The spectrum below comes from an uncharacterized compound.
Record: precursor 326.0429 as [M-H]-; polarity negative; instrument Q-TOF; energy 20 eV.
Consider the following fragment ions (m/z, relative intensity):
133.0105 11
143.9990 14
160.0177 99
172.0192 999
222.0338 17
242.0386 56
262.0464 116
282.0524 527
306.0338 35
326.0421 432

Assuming [M-H]-, what neutral mass results? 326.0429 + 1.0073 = 327.0502 Da.
Note: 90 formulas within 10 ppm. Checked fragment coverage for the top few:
C10H12F3N3O4S +0.4 ppm, 100%
C9H10F4N5O2P -2.0 ppm, 100%
C7H10F5N3O6 +3.7 ppm, 100%
C13H6FN7O3 -4.4 ppm, 100%
NOTE: C10H12F3N3O4S and C7H10F5N3O6 tie on coverage -> reporting C10H12F3N3O4S (+0.4 ppm, RDBE 5)
Working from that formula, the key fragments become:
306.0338 C10H10F2N3O4S-, loss of hydrogen fluoride (FH)
282.0524 C9H11F3N3O2S-, loss of carbon dioxide (CO2)
262.0464 C9H10F2N3O2S-, loss of CHFO2
172.0192 C5H6N3O2S-, loss of C5H5F3O2
Matched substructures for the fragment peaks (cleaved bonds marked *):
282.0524 *C1CN(S(=O)(=O)c2cn[nH]c2C)CC1C(F)(F)F
Taken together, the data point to Cc1[nH]ncc1S(=O)(=O)N1CC(C(=O)O)C(C(F)(F)F)C1 (C10H12F3N3O4S).
